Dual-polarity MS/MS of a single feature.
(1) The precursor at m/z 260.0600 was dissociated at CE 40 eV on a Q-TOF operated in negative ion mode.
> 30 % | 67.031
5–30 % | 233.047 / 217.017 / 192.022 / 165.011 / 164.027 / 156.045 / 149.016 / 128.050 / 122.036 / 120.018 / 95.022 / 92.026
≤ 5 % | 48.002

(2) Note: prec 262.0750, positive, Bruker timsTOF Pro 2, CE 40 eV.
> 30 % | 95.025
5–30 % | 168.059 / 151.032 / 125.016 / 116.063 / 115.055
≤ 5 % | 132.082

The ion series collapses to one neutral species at 261.0673 from 260.0600 as [M-H]-; 261.0677 from 262.0750 as [M+H]+.
Formula	C13H12ClN3O
Fragments	from the [M-H]- precursor, 233.047 C12H10ClN2O-; 192.022 C10H7ClNO-; 165.011 C9H6ClO-; 122.036 C5H4N3O-; 67.031 C3H3N2-
Smiles	c1(C2CC2NC(=O)c2cc[nH]n2)cccc(Cl)c1
